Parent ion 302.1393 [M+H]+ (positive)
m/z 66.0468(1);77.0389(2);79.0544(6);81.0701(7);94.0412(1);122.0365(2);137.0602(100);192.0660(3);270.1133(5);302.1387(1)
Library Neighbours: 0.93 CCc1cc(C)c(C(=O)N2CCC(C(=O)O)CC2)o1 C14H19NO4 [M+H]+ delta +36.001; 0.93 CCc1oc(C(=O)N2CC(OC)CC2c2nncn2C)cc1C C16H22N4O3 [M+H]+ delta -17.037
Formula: C17H19NO4
Smiles: CCc1oc(C(=O)N(C)c2ccccc2C(=O)OC)cc1C
Instrument: Bruker timsTOF Pro 2
Collision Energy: stepped 20/40/60 eV
Ccs: 167.3
